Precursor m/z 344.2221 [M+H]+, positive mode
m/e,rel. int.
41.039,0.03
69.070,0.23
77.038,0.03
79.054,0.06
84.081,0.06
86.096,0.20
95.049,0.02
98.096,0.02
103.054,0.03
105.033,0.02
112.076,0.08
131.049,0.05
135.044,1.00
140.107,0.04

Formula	C21H29NO3
Fragments	135.044 C8H7O2+, 112.076 C6H10NO+, 86.096 C5H12N+, 79.054 C6H7+, 69.070 C5H9+
Np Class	Alkaloids > Lysine alkaloids > Piperidine alkaloids
Smiles	O=C(CCCCCCC=Cc1ccc2c(c1)OCO2)N1CCCCC1
Name	Piperoleine B
Instrument	Orbitrap ID-X
Collision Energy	NCE 60%
